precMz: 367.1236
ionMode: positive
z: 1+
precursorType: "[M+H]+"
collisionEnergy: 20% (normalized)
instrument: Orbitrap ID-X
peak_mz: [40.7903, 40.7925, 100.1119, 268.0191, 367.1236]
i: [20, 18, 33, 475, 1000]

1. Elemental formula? C18H23ClN2O2S
2. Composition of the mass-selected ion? C18H24ClN2O2S+
3. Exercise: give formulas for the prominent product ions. 268.0191 C12H11ClNO2S+, 100.1119 C6H14N+
4. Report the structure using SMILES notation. COc1c(C(=O)NCCN2CCCCC2C)sc2cc(Cl)ccc12
